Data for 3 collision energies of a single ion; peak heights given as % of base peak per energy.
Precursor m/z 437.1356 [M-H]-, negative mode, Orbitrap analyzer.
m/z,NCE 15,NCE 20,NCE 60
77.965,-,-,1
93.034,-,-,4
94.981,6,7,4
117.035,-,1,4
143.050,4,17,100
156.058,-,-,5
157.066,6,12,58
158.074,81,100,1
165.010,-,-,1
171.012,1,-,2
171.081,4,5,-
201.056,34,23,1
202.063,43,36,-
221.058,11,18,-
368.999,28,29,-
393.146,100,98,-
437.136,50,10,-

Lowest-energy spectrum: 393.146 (C25H20F3O-) on top. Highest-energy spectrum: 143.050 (C10H7O-) on top.
1. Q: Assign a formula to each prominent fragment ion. 393.146 C25H20F3O-, 221.058 C13H8F3-, 202.063 C12H10O3-, 201.056 C12H9O3-, 158.074 C11H10O-, 157.066 C11H9O-, 143.050 C10H7O-
2. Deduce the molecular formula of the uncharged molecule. C26H21F3O3
3. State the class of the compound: Benzenoids > Benzene and substituted derivatives > Biphenyls and derivatives
4. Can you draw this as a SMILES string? CC#CC(CC(=O)O)c1ccc(OCc2cccc(-c3ccc(C(F)(F)F)cc3)c2)cc1
